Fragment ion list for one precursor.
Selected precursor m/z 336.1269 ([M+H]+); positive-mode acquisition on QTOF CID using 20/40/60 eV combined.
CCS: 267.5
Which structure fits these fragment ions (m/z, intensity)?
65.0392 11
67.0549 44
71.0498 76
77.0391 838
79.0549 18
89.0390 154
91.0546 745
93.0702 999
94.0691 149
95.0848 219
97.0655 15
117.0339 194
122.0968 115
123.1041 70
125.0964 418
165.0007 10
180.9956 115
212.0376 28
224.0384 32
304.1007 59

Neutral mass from [M+H]+: 336.1269 - 1.0073 = 335.1196 Da.
For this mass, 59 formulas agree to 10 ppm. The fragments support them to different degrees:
C17H21NO4S +1.5 ppm, 90%
C11H22N5O3PS +4.6 ppm, 87%
C10H18FN7O3S +6.1 ppm, 89%
Formula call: C17H21NO4S | +1.5 ppm | RDBE 8
Key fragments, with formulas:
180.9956 C8H5O3S+, loss of C9H17NO
125.0964 C8H13O+, loss of C9H9NO3S
122.0968 C8H12N+, loss of C9H10O4S
117.0339 C8H5O+, loss of C9H17NO3S
95.0848 C7H11+, loss of C10H11NO4S
93.0702 C7H9+, loss of C10H13NO4S
91.0546 C7H7+, loss of C10H15NO4S
89.0390 C7H5+, loss of C10H17NO4S
77.0391 C6H5+, loss of C11H17NO4S; phenyl
Assign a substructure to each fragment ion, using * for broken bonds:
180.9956 *S(=O)(=O)c1cccc2ccoc12
125.0964 *C1CC(OC)C12CCC2
122.0968 *C1CC(N(*)C)C12CCC2
117.0339 *c1cccc2ccoc12
Our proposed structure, COC1CC(N(C)S(=O)(=O)c2cccc3ccoc23)C12CCC2, matches the formula C17H21NO4S.
